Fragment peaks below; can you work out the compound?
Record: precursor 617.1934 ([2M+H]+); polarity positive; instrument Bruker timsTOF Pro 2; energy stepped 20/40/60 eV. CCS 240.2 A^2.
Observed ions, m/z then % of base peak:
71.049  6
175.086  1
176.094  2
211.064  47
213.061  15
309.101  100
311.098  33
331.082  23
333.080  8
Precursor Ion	C30H35Cl2N4O6+
Fragments	309.101 C15H18ClN2O3+, 211.064 C10H12ClN2O+, 71.049 C4H7O+
Formula	C15H17ClN2O3
Groups	amide, lactam, benzene ring, aryl chloride
Smiles	O=C(Nc1ccc(N2CCCC2=O)c(Cl)c1)C1CCCO1
